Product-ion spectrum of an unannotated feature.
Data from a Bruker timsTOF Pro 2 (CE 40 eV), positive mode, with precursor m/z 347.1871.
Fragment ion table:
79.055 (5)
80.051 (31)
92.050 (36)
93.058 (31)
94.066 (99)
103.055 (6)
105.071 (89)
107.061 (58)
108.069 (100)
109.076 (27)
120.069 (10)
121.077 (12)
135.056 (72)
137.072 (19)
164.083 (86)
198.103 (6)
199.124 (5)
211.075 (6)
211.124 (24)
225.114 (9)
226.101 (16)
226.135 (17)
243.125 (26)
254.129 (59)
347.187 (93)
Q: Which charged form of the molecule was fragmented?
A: [M+H]+
Q: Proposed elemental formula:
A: C21H22N4O
Q: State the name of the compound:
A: 2-(methylamino)-N-(2-phenylethyl)-N-[(pyridin-3-yl)methyl]pyridine-4-carboxamide
Q: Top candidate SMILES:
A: CNc1cc(C(=O)N(CCc2ccccc2)Cc2cccnc2)ccn1
